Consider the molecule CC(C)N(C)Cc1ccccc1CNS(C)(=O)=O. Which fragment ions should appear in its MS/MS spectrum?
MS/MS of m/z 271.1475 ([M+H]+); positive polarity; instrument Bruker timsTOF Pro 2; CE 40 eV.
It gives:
91.055 [0.10]  105.071 [0.03]  117.058 [0.02]  118.066 [1.00]  120.081 [0.05]
Ion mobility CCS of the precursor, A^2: 155.5
